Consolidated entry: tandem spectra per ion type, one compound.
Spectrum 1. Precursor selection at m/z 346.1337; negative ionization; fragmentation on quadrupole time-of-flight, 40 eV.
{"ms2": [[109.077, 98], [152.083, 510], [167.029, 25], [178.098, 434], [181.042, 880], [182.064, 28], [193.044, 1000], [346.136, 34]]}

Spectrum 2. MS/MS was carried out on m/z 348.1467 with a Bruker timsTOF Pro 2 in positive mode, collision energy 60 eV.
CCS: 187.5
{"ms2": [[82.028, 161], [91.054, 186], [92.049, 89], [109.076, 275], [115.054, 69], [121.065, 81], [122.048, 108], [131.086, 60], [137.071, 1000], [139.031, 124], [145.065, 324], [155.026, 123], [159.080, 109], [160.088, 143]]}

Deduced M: 347.1410 from 346.1337 as [M-H]-, 347.1394 from 348.1467 as [M+H]+.
formula: C18H22ClN3O2
fragments: from the [M-H]- precursor, 193.044 C11H10ClO-, 181.042 C10H10ClO-, 178.098 C9H12N3O-, 152.083 C7H10N3O-, 109.077 C6H9N2-
smiles: CCc1nn(C)cc1C(=O)N1CCC(c2cc(C)c(Cl)cc2O)C1
